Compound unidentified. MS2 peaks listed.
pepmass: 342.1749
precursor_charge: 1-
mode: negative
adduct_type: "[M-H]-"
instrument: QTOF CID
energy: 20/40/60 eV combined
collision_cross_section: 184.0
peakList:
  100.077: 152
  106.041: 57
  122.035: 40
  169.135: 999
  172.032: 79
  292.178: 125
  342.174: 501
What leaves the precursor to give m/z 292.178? CF2
Based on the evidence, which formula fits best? C15H23F2N5O2
Degree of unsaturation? 6
Please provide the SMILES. CC(C)(C)C(=O)N1CCN(C(=O)NCc2nccn2C(F)F)CC1
Name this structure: N-{[1-(difluoromethyl)-1H-imidazol-2-yl]methyl}-4-(2,2-dimethylpropanoyl)piperazine-1-carboxamide
